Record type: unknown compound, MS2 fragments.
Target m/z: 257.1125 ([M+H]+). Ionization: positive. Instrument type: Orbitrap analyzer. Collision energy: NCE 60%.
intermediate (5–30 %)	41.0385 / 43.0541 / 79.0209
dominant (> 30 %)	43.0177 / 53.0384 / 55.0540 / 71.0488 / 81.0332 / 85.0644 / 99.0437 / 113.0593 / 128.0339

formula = C11H16N2O5
smiles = COCC(C)(CC(=O)O)NC(=O)c1cc(C)on1
